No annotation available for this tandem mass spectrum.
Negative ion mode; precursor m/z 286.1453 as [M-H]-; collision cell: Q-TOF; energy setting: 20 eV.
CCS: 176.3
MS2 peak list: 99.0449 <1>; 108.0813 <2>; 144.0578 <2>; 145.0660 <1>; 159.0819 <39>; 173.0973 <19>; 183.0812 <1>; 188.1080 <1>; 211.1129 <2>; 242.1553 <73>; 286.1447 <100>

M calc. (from [M-H]-): 286.1453 + 1.0073 = 287.1526 Da
15 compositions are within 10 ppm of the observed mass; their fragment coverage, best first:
C17H21NO3 +1.5 ppm, 100%
C11H22N5O2P +5.1 ppm, 100%
C8H23FN5O3P +1.1 ppm, 97%
C7H19F2N7O3 +2.9 ppm, 97%
C9H23ClFN5O2 +0.5 ppm, 81%
Rather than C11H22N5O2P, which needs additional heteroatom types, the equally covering C17H21NO3 is selected (+1.5 ppm, RDBE 8).
Proposed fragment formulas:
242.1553 C16H20NO-, loss of carbon dioxide (CO2)
173.0973 C12H13O-, loss of C5H7NO2
159.0819 C11H11O-, loss of C6H9NO2
Structural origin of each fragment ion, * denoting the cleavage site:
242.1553 *C(C1CC1)N(C)Cc1oc2c(C)cccc2c1C
159.0819 *Cc1oc2c(C)cccc2c1C
The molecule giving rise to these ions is Cc1c(CN(C)C(C(=O)O)C2CC2)oc2c(C)cccc12 (C17H21NO3).
